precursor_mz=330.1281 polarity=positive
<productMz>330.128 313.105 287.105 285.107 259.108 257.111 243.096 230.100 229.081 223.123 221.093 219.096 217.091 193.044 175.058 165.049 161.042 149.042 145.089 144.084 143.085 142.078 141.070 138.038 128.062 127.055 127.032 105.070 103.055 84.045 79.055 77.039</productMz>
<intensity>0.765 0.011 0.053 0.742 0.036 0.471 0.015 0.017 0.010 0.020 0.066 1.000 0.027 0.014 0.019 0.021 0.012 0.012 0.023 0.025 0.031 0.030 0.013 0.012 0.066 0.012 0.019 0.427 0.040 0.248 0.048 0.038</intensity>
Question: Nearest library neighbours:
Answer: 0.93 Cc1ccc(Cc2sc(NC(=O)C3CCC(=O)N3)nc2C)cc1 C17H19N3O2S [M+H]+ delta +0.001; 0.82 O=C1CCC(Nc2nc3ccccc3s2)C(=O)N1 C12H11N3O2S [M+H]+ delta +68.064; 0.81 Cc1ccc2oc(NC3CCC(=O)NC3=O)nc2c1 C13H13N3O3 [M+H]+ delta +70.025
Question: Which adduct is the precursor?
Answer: [M+H]+
Question: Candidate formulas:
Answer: C8H21FN7O2PS (+2.8 ppm), C17H19N3O2S (+3.1 ppm), C14H17F2N3O4 (+6.4 ppm); 53 CHNOPSFCl formulas within 10 ppm
Question: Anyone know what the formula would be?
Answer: C17H19N3O2S
Question: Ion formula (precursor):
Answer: C17H20N3O2S+
Question: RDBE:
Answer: 10
Question: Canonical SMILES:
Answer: Cc1cccc(Cc2sc(NC(=O)C3CCC(=O)N3)nc2C)c1
Question: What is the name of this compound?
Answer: (2R)-N-{4-methyl-5-[(3-methylphenyl)methyl]-1,3-thiazol-2-yl}-5-oxopyrrolidine-2-carboxamide
Question: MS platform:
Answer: Bruker timsTOF Pro 2
Question: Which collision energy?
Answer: stepped 20/40/60 eV
Question: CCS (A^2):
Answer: 186.1
